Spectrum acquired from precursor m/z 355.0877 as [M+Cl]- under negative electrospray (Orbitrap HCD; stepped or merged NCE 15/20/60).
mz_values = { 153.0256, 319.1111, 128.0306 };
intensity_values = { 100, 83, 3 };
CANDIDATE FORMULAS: C18H21ClO3 (+1.2 ppm), C16H17FN2O4 (+3.3 ppm), C14H19F3N2OS (+4.0 ppm), C12H22ClN4O2P (+4.4 ppm), C14H14F2N6O (-4.4 ppm); 28 CHNOPSFCl formulas within 5 ppm
FORMULA: C14H14F2N6O
GROUPS: alcohol, aniline nitrogen, benzene ring, pyrazole, pyrimidine, aryl fluoride
SMILES: Cn1ncc2c(NCCO)nc(Nc3ccc(F)c(F)c3)nc21
